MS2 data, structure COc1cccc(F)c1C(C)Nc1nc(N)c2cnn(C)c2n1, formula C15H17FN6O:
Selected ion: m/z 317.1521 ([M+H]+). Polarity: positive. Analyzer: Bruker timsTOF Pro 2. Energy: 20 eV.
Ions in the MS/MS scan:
strong (>30%): 153.0718 [C9H10FO+]
medium (5-30%): 165.0891 191.1047 317.1526 [C15H18FN6O+]
